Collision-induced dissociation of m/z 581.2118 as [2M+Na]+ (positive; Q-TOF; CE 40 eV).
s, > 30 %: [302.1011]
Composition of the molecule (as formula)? C14H17NO5.
